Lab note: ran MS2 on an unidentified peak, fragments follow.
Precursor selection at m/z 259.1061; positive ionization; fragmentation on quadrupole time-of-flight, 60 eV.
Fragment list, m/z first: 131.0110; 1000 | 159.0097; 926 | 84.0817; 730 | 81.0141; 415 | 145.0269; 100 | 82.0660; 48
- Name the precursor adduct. [M+H]+
- Determine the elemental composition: C12H13F3N2O
- SMILES: O=C(NC1CCCNC1)c1ccc(F)c(F)c1F
